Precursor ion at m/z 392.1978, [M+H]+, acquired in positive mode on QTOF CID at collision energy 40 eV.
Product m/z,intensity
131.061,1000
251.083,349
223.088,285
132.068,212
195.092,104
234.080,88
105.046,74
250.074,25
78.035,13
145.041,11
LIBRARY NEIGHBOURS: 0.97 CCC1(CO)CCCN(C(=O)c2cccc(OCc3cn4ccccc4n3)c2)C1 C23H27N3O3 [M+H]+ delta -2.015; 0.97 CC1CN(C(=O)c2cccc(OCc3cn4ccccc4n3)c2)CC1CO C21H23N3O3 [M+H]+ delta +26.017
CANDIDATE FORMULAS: C23H25N3O3 (+2.4 ppm), C13H31FN3O7P (+5.5 ppm), C16H32ClF2NO5 (-8.1 ppm); 78 CHNOPSFCl formulas within 10 ppm
FORMULA: C23H25N3O3
RDBE: 13
SMILES: O=C(c1cccc(OCc2cn3ccccc3n2)c1)N(CC1CCOC1)C1CC1
